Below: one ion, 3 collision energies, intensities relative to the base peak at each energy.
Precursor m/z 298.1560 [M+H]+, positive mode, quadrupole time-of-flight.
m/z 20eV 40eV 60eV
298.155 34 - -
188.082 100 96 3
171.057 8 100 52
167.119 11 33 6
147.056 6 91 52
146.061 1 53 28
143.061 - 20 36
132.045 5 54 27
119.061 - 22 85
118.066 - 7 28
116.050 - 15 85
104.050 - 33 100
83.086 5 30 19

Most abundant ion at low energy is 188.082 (C10H10N3O+); at high energy it is 104.050 (C7H6N+).
formula: C17H19N3O2
smiles: c1cc2cc(OCc3noc(C4CCCCC4)n3)ccc2[nH]1
